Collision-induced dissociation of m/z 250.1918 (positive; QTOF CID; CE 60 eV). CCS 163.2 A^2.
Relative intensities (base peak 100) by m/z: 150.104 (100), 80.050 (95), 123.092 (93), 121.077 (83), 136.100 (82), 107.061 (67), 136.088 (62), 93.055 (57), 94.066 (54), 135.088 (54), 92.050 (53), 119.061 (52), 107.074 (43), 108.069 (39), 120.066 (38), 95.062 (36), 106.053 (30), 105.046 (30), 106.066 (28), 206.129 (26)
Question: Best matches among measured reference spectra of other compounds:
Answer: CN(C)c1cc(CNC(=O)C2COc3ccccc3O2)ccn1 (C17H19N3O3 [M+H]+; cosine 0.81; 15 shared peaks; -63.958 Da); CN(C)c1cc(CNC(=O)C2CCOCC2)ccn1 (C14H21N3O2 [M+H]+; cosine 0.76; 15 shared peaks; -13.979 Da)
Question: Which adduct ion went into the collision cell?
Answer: [M+H]+
Question: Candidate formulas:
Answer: C14H23N3O (+1.7 ppm), C11H24FN3O2 (-2.9 ppm), C12H28NO2P (-5.0 ppm), C13H28ClNO (-5.7 ppm); 5 CHNOPSFCl formulas within 10 ppm
Question: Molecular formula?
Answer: C14H23N3O
Question: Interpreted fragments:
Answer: 150.104 C8H12N3+, 136.100 C8H12N2+, 136.088 C7H10N3+, 123.092 C7H11N2+, 121.077 C7H9N2+, 107.061 C6H7N2+, 94.066 C6H8N+, 80.050 C5H6N+
Question: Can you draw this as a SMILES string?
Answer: CCC(CC)C(=O)NCc1ccnc(N(C)C)c1
